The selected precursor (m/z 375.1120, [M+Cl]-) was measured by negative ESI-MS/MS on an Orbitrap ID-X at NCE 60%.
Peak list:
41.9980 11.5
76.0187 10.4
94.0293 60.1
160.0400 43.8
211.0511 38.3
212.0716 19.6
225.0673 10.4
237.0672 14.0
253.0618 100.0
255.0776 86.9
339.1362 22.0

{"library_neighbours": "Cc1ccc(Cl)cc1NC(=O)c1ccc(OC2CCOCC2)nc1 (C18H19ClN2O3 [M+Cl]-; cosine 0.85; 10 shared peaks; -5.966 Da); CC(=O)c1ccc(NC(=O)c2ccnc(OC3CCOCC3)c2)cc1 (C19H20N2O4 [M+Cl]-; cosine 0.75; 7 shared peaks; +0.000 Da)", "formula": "C19H20N2O4", "rdbe": "11", "smiles": "CC(=O)c1cccc(NC(=O)c2ccc(OC3CCOCC3)nc2)c1"}
